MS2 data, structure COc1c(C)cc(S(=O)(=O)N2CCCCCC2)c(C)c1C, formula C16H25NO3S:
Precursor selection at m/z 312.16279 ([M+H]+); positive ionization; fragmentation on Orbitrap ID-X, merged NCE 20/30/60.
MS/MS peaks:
MODERATE:
79.05384 [C6H7+] 93.06957 116.06163 [C9H8+] 119.08520 [C9H11+] 131.08532 [C10H11+] 165.09082 167.10648
INTENSE:
91.05386 98.09614 [C6H12N+] 105.06951 [C8H9+] 121.10096 [C9H13+] 149.09593 [C10H13O+] 213.05788 [C10H13O3S+] 312.16069 [C16H26NO3S+]
